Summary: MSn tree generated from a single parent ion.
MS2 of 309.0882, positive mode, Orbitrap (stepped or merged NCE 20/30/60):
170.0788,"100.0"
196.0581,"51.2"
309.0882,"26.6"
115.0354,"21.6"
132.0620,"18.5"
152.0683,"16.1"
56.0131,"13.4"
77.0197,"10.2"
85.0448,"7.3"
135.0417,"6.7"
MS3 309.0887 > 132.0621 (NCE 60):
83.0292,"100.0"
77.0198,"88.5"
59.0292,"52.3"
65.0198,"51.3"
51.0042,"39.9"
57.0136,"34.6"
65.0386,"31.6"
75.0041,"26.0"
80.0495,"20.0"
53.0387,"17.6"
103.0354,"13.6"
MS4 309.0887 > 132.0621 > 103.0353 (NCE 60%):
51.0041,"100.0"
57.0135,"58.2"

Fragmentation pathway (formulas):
C12H16F3N2O2S+ -(C6H8FNO2S)-> C6H8F2N+ -(CH3N)-> C5H5F2+
Which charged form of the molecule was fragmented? [M+H]+. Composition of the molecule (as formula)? C12H15F3N2O2S. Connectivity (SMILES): Cc1cscc1NC(=O)N1CCC(O)(C(F)(F)F)CC1.
